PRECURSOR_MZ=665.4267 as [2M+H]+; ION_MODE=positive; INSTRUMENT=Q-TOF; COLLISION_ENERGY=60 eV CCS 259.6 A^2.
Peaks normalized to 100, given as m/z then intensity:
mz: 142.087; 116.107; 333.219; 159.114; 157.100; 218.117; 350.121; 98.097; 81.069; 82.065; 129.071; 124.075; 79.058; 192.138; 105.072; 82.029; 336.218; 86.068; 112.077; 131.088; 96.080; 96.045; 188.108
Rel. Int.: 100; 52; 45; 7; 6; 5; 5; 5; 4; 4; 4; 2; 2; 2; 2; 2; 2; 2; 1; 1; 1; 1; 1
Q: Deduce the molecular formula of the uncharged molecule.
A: C19H28N2O3
Q: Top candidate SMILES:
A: CC1CN(C(=O)NCC2(c3ccccc3)CCOCC2)CC1CO
Q: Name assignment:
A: (3S,4S)-3-(hydroxymethyl)-4-methyl-N-[(4-phenyloxan-4-yl)methyl]pyrrolidine-1-carboxamide
